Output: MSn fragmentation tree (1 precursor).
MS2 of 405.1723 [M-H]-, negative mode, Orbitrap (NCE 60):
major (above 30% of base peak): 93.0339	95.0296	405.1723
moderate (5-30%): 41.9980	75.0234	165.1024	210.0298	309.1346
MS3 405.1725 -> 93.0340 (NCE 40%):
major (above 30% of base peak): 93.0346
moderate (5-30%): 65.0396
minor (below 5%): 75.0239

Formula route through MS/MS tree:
C23H22FN4O2- -(C17H17FN4O)-> C6H5O-
- Neutral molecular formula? C23H23FN4O2
- Molecular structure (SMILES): O=C(Nc1c(C(=O)N2CCCCCC2)cnn1-c1ccccc1)c1cccc(F)c1
